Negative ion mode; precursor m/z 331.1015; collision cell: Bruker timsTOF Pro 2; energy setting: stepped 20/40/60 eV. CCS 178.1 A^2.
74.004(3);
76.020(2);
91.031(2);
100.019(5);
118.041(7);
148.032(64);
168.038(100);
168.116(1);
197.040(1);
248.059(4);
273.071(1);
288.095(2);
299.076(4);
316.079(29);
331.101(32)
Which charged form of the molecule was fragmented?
[M-H]-
Neutral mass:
332.1085
Which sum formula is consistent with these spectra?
C16H14F2N4O2
Which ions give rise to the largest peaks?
316.079 C15H10F2N4O2-, 168.038 C7H4F2N3-, 148.032 C7H3FN3-
Unsaturation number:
11
Resolved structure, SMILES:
COc1ccccc1CNC(=O)c1ccc2nnc(C(F)F)n2c1
